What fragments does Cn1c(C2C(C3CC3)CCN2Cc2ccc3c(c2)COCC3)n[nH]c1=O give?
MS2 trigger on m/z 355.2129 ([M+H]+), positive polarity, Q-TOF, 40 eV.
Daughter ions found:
<Mz>91.0550 110.0971 115.0548 117.0706 147.0809 256.1702</Mz>
<ab>0.043 0.050 0.111 1.000 0.578 0.173</ab>
<label>"C7H7+" "C7H12N+" "C9H7+" "C9H9+" "C10H11O+" "C17H22NO+"</label>
Ion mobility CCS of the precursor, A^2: 185.2
